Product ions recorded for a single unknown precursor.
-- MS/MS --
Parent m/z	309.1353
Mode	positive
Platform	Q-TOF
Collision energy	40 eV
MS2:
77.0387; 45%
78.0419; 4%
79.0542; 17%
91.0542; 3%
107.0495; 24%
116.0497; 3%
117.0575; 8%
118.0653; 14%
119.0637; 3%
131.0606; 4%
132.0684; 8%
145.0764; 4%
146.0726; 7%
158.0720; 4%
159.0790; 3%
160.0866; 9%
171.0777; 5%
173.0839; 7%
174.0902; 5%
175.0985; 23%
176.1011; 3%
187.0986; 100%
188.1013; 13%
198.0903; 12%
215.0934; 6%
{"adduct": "[M+H]+", "neutral_mass": "308.1273", "fragments": "198.0903 C13H12NO+; 187.0986 C10H11N4+; 175.0985 C9H11N4+; 160.0866 C9H10N3+; 118.0653 C8H8N+; 107.0495 C7H7O+; 79.0542 C6H7+; 77.0387 C6H5+", "formula": "C17H16N4O2", "rdbe": "12", "smiles": "Cn1cnnc1-c1ccccc1NC(=O)COc1ccccc1", "name": "N-[2-(4-methyl-4H-1,2,4-triazol-3-yl)phenyl]-2-phenoxyacetamide"}
